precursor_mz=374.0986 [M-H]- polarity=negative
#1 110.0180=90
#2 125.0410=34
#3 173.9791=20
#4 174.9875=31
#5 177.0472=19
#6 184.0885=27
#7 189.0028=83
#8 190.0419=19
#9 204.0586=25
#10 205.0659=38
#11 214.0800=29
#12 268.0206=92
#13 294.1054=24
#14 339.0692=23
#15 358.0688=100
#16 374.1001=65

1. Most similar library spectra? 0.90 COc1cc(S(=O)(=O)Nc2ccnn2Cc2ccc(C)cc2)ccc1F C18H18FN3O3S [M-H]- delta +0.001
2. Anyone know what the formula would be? C18H18FN3O3S
3. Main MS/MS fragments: 358.0688 C17H13FN3O3S-, 189.0028 C7H6FO3S-, 125.0410 C7H6FO-
4. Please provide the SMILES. c1(NS(=O)(=O)c2ccc(F)c(OC)c2)ccnn1Cc1cccc(C)c1
5. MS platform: Bruker timsTOF Pro 2
6. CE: 40 eV
7. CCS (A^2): 180.9
